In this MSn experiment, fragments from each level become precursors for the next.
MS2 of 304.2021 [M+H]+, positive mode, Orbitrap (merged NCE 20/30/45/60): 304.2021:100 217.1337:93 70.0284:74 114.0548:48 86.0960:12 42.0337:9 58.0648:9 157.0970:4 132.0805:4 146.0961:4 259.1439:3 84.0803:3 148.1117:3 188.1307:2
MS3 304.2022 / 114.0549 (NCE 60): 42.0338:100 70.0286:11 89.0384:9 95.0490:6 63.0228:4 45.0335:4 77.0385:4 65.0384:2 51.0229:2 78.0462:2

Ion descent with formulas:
C17H26N3O2+, minus C12H18N2 gives C5H8NO2+
{"formula": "C17H25N3O2", "smiles": "Cc1ccc(N2CCN(C(=O)N3CCOCC3)CC2)c(C)c1"}
